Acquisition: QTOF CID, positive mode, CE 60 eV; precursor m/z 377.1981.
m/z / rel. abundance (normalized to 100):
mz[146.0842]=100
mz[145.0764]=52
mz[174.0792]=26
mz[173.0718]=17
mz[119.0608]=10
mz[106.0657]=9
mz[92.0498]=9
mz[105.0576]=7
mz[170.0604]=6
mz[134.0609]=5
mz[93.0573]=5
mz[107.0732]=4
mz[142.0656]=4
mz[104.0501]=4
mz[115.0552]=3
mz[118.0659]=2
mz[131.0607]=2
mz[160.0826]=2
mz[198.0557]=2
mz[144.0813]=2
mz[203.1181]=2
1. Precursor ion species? [M+H]+
2. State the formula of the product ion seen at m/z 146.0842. C9H10N2+
3. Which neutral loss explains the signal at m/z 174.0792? C12H15N2O
4. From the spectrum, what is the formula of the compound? C22H24N4O2
5. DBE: 13
6. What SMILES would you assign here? Cc1c(NCc2cc(=O)n3cccc(C)c3n2)cccc1C(=O)N1CCCC1
